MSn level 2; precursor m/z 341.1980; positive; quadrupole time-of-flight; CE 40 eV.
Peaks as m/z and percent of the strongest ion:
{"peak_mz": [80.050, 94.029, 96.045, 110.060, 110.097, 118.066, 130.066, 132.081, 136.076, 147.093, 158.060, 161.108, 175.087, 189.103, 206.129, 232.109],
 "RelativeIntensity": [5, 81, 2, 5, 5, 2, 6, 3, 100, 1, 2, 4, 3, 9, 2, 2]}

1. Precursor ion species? [M+H]+
2. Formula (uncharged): C19H24N4O2
3. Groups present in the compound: amide; lactam; pyridine
4. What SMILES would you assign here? CC(C)n1cccc1C(=O)NCC1CC(=O)N(C)C1c1ccncc1
5. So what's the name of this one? N-{[(2R,3S)-1-methyl-5-oxo-2-(pyridin-4-yl)pyrrolidin-3-yl]methyl}-1-(propan-2-yl)-1H-pyrrole-2-carboxamide
